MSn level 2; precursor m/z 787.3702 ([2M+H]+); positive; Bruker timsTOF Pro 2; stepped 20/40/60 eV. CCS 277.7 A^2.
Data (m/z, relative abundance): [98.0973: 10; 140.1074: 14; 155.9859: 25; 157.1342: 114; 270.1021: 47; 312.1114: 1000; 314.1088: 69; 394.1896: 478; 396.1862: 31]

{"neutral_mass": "393.1819", "formula": "C20H28ClN3O3", "name": "N-[(1-acetylpiperidin-4-yl)methyl]-5-chloro-6-(cyclohexyloxy)pyridine-3-carboxamide", "smiles": "CC(=O)N1CCC(CNC(=O)c2cnc(OC3CCCCC3)c(Cl)c2)CC1"}
